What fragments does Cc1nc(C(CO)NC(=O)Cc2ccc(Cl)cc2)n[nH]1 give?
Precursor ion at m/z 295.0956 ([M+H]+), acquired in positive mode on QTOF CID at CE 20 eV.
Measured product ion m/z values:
125.0831:100 277.0856:77 143.0937:65 126.0670:56 295.0959:21 125.0165:10 84.0562:10 280.0816:6 98.0719:4
CCS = 169.2
